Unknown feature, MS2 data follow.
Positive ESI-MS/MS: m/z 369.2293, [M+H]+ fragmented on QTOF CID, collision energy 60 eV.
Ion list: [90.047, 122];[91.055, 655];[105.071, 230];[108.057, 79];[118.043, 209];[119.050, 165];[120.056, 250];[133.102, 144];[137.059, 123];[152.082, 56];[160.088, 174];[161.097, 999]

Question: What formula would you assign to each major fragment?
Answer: 161.097 C11H13O+, 160.088 C9H10N3+, 120.056 C6H6N3+, 118.043 C6H4N3+, 91.055 C7H7+
Question: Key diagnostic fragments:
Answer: 91.055 = benzyl/tropylium
Question: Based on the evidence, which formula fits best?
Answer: C21H28N4O2
Question: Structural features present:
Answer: amide; methoxy; aniline nitrogen; benzene ring; pyrrolidine; pyrimidine
Question: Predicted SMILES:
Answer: COC1CC(CNC(=O)c2ccc(CC(C)C)cc2)N(c2ccncn2)C1
